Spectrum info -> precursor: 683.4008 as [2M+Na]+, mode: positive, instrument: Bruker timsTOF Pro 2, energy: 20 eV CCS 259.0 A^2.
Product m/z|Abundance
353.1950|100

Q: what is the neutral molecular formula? C18H26N4O2. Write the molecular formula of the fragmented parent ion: C36H52N8NaO4+. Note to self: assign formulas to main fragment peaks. 353.1950 C18H26N4NaO2+. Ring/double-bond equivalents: 8.
